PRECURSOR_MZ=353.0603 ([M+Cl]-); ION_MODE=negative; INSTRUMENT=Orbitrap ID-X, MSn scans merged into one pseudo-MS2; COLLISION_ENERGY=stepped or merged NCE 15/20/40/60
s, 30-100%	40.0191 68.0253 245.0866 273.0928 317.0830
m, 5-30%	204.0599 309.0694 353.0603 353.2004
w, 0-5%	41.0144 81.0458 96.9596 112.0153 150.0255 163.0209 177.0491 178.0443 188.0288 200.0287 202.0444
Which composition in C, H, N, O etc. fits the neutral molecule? C13H14N6O2S
What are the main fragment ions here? 317.0830 C13H13N6O2S-; 273.0928 C12H13N6S-; 204.0599 C10H10N3S-; 178.0443 C8H8N3S-; 177.0491 C9H9N2S-; 112.0153 C3H2N3O2-; 68.0253 C2H2N3-; 40.0191 C2H2N-
Write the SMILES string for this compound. CCc1cc2c(NCCn3cc(C(=O)O)nn3)ncnc2s1
